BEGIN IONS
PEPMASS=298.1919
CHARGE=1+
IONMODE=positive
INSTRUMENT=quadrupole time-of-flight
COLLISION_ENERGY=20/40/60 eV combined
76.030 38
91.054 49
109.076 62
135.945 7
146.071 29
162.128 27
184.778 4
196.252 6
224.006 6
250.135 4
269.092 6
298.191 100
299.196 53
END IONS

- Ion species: [M+H]+
- The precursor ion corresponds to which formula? C18H24N3O+
- Propose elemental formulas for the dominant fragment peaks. 109.076 C6H9N2+; 91.054 C7H7+; 76.030 C6H4+
- Ion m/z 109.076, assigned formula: C6H9N2+
- Hallmark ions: 91.054 = benzyl/tropylium
- Candidate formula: C18H23N3O
- In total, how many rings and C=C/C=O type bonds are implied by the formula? 9
- What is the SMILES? Cc1n[nH]c(C)c1CC(=O)N1CC(c2ccccc2)CC1C
- What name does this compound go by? 2-(3,5-dimethyl-1H-pyrazol-4-yl)-1-(2-methyl-4-phenylpyrrolidin-1-yl)ethan-1-one
